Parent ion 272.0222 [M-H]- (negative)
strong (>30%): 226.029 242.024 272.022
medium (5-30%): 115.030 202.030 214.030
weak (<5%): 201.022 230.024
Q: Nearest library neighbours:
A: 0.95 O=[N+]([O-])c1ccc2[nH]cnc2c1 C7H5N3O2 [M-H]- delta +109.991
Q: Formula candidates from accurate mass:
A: C8H8ClF4N3O (+1.0 ppm), C10H12Cl2F3N (-1.5 ppm), C8H13F2NO3S2 (-3.7 ppm), C13H8ClN3O2 (-3.8 ppm); 20 CHNOPSFCl formulas within 5 ppm
Q: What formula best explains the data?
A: C13H8ClN3O2
Q: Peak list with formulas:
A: 242.024 C13H7ClN2O-; 226.029 C13H7ClN2-; 115.030 C7H3N2-
Q: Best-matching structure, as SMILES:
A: Clc1ccc(-c2nc3ccc([N+](=O)[O-])cc3[nH]2)cc1
Q: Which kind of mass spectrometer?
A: Orbitrap ID-X
Q: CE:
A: 45% (normalized)
